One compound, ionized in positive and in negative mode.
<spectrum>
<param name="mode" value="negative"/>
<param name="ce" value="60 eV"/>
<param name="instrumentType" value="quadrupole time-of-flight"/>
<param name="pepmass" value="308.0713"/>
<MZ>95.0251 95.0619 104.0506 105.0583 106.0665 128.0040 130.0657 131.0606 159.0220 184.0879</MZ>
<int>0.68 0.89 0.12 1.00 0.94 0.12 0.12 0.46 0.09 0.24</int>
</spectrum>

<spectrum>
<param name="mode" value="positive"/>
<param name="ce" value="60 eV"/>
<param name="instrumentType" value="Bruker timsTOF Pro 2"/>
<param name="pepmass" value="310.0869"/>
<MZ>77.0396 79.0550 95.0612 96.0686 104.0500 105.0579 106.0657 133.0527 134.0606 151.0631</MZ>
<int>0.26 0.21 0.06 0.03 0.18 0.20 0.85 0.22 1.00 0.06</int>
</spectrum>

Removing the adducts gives 309.0786 from 308.0713 as [M-H]-; 309.0796 from 310.0869 as [M+H]+.
{"formula": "C13H15N3O4S", "fragments": "from the [M-H]- precursor, 159.0220 C5H7N2O2S-; 106.0665 C7H8N-; 105.0583 C7H7N-; 104.0506 C7H6N-; 95.0619 C5H7N2-", "smiles": "Cc1cc(NS(=O)(=O)c2cn(C)c(C)n2)ccc1C(=O)O"}
